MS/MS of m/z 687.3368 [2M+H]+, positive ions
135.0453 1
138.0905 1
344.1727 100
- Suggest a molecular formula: C17H21N5O3
- Top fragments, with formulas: 344.1727 C17H22N5O3+
- SMILES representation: Cc1nnc2n1CCN(C(C)C(=O)NCc1ccc3c(c1)OCO3)C2
- MS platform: Bruker timsTOF Pro 2
- Collision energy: 40 eV
- CCS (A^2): 242.2
